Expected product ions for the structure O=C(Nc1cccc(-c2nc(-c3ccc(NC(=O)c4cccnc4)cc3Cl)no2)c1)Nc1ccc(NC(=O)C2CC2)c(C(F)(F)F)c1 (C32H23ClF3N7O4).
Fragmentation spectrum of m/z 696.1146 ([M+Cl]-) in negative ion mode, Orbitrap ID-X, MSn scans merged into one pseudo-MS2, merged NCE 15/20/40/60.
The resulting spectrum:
```text
416.0536 : 100
243.0737 : 65
269.0530 : 50
191.9964 : 38 <C8H3ClN3O->
390.0747 : 37
660.1360 : 29 <C32H22ClF3N7O4->
183.0556 : 14 <C11H7N2O->
270.0302 : 14
201.0279 : 8 <C8H4F3N2O->
```
